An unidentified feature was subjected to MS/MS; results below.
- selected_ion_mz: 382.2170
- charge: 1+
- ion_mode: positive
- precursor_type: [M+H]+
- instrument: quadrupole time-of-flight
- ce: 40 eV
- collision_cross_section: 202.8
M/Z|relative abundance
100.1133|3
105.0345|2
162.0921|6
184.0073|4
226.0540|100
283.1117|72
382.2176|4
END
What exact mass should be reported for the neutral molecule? 381.2086
Report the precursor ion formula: C19H32N3O3S+
Annotated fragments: 283.1117 C13H19N2O3S+, 226.0540 C10H12NO3S+, 162.0921 C10H12NO+
Identify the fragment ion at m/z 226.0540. C10H12NO3S+
What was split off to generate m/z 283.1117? C6H13N
Which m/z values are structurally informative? 105.0345 = benzoyl
Q: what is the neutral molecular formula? C19H31N3O3S
Anyone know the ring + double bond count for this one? 6
Substructures: amide; tertiary amine; sulfonamide; benzene ring; piperidine
Top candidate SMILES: CC1CCN(CCCNC(=O)c2ccc(S(=O)(=O)NC(C)C)cc2)CC1
